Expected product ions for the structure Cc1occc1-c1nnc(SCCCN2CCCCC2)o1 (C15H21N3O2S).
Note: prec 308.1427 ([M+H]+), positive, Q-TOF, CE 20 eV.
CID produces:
Minor:
116.017
Moderate:
98.097 [C6H12N+] / 158.100 [C8H16NS+] / 223.054 [C10H11N2O2S+]
Major:
126.128 [C8H16N+] / 201.106 / 308.143 [C15H22N3O2S+]
